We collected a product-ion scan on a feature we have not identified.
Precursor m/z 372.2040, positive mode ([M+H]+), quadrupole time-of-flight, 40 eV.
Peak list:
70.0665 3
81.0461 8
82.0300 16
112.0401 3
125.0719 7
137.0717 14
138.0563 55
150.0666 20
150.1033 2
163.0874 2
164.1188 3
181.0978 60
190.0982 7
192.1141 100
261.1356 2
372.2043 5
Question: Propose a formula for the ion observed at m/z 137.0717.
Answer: C7H9N2O+
Question: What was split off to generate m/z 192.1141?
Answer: C9H12N2O2
Question: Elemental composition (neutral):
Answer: C19H25N5O3
Question: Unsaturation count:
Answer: 10
Question: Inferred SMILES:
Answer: CCc1onc(C)c1C(=O)N1CCOC(c2ccnc(N3CCCC3)n2)C1
